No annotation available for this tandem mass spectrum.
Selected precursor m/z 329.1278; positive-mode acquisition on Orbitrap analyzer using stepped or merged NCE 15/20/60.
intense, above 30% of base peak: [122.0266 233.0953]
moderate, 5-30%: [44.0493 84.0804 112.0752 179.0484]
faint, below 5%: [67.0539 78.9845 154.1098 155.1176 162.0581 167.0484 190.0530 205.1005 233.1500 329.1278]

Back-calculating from [M+H]+, 329.1278 - 1.0073 yields a neutral mass of 328.1205 Da.
Mass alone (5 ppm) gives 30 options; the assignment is C13H20N4O4S, error 0.0 ppm, RDBE 6.
Breaking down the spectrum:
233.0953 C9H17N2O3S+, loss of C4H4N2O
122.0266 C3H8NO2S+, loss of C10H13N3O2
112.0752 C6H10NO+, loss of C7H11N3O3S
84.0804 C5H10N+, loss of C8H11N3O4S; tetrahydropyridinium (piperidine type)
44.0493 C2H6N+, loss of C11H15N3O4S
Record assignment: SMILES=n1ncccc1OC1CCCN(C(=O)CN(C)S(C)(=O)=O)C1; formula=C13H20N4O4S
